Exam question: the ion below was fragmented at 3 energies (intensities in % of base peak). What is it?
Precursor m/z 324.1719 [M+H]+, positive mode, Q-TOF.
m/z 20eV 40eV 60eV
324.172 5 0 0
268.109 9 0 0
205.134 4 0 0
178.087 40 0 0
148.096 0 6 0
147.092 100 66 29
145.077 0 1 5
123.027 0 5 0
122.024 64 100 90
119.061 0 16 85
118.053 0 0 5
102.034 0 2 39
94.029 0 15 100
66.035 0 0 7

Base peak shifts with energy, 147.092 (C9H11N2+) first, then 94.029 (C5H4NO+) at the top of the ramp.
1. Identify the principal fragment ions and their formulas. 178.087 C10H12NO2+, 147.092 C9H11N2+, 122.024 C6H4NO2+, 119.061 C7H7N2+, 102.034 C7H4N+, 94.029 C5H4NO+
2. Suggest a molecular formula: C19H21N3O2
3. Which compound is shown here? N-ethyl-N-(4-ethynylpyridin-2-yl)-2-(2-methylpropoxy)pyridine-3-carboxamide
4. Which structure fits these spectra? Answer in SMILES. C#Cc1ccnc(N(CC)C(=O)c2cccnc2OCC(C)C)c1
